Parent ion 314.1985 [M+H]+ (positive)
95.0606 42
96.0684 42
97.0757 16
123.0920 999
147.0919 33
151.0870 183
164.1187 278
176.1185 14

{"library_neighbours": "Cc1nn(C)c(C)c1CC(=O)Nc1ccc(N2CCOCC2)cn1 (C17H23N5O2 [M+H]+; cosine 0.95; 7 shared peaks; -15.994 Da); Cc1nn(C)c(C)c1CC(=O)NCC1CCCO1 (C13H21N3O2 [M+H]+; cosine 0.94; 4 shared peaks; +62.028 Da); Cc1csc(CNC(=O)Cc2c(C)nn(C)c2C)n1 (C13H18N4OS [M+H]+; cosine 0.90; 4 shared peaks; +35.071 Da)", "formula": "C17H23N5O", "precursor_ion": "C17H24N5O+", "fragments": "164.1187 C9H14N3+, 151.0870 C8H11N2O+, 123.0920 C7H11N2+, 96.0684 C5H8N2+, 95.0606 C5H7N2+", "rdbe": "9", "groups": "amide; pyridine; pyrrolidine; pyrazole", "smiles": "Cc1nn(C)c(C)c1CC(=O)Nc1ccc(N2CCCC2)cn1", "instrument": "Bruker timsTOF Pro 2", "collision_energy": "40 eV", "ccs": "182.2"}
